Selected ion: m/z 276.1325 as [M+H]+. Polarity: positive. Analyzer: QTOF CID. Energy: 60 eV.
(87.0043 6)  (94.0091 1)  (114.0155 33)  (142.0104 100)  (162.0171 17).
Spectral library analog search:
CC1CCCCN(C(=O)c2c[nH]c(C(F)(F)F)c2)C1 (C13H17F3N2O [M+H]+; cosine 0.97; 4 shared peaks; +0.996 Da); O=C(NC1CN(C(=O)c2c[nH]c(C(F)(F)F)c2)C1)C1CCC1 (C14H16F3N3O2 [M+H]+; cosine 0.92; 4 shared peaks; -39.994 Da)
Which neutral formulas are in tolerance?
C12H16F3N3O (+2.5 ppm), C9H18ClN7O (-3.3 ppm), C12H19F2N3S (-5.6 ppm), C15H15F2N3 (+6.6 ppm), C6H19ClFN7O2 (-7.5 ppm); 16 CHNOPSFCl formulas within 10 ppm
Best-fit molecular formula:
C12H16F3N3O
Molecular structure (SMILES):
CN(C)C1CCN(C(=O)c2c[nH]c(C(F)(F)F)c2)C1
What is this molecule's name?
N,N-dimethyl-1-[5-(trifluoromethyl)-1H-pyrrole-3-carbonyl]pyrrolidin-3-amine
